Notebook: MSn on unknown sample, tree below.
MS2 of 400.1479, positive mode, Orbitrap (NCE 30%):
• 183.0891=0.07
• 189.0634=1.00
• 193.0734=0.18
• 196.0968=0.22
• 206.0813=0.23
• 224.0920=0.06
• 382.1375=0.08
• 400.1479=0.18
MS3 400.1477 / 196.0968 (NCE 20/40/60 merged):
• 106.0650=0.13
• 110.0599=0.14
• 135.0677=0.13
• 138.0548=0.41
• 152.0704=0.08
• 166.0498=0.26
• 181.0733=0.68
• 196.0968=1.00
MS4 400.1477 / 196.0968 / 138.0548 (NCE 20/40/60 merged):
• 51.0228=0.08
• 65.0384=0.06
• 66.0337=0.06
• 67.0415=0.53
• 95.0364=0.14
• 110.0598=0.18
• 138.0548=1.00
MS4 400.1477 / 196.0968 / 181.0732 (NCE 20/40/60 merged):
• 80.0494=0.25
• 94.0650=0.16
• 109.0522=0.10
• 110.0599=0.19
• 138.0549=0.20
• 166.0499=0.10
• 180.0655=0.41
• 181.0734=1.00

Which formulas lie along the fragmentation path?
C18H21F3N3O4+, minus C8H7F3N2O gives C10H14NO3+, minus C3H6O gives C7H8NO2+
C18H21F3N3O4+, minus C8H7F3N2O gives C10H14NO3+, minus CH3 gives C9H11NO3+
- Name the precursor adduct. [M+H]+
- What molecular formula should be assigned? C18H20F3N3O4
- Proposed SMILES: COc1cc(NC(=O)Cn2nc(C(F)(F)F)c3c2CCC3)cc(OC)c1OC
